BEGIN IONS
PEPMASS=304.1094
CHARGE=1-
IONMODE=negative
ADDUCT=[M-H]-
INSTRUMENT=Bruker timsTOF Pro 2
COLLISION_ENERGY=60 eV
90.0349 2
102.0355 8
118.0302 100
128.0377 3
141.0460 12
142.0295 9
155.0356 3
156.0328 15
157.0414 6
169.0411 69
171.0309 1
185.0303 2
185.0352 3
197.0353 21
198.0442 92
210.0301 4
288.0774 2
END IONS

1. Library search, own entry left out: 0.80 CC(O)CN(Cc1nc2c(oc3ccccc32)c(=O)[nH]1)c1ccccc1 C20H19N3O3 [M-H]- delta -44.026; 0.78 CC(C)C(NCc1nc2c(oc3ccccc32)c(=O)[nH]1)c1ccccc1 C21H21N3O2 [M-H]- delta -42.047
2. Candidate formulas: C18H15N3O2 (+0.8 ppm), C8H16FN9OS (-5.2 ppm), C12H20ClN3O4 (+8.0 ppm); 38 CHNOPSFCl formulas within 10 ppm
3. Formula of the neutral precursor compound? C18H15N3O2
4. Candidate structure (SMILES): CN(Cc1nc2c(oc3ccccc32)c(=O)[nH]1)c1ccccc1
5. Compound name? 4-{[methyl(phenyl)amino]methyl}-8-oxa-3,5-diazatricyclo[7.4.0.0,2,7]trideca-1(9),2(7),3,10,12-pentaen-6-one
